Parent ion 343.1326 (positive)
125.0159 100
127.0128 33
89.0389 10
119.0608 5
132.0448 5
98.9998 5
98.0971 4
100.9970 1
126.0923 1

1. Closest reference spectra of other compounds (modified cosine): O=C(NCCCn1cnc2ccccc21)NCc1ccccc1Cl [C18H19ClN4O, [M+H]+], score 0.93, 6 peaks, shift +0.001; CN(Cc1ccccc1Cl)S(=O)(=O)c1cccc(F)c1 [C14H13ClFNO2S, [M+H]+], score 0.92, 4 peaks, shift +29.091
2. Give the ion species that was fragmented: [M+H]+
3. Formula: C18H19ClN4O
4. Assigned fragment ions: 132.0448 C8H6NO+, 125.0159 C7H6Cl+, 119.0608 C7H7N2+, 89.0389 C7H5+
5. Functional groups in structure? urea, benzene ring, imidazole, aryl chloride
6. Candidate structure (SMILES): O=C(NCCCn1cnc2ccccc21)NCc1ccc(Cl)cc1
7. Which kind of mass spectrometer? Bruker timsTOF Pro 2
8. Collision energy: 60 eV
9. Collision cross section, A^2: 175.6
